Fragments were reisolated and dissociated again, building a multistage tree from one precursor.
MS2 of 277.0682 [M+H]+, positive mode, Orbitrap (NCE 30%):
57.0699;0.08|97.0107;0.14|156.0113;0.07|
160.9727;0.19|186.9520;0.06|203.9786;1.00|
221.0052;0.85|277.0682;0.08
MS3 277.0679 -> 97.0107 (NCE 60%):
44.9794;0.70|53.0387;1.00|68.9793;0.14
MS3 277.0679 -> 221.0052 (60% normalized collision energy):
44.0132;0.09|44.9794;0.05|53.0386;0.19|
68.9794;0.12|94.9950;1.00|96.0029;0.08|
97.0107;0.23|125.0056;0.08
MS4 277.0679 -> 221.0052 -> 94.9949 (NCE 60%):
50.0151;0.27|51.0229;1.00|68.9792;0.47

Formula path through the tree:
C10H17N2O3S2+ -(C5H12N2O3S)-> C5H5S+
C10H17N2O3S2+ -(C4H8)-> C6H9N2O3S2+ -(CH6N2O3S)-> C5H3S+
formula: C10H16N2O3S2
smiles: CCC(C)NC(=O)c1cc(S(N)(=O)=O)c(C)s1
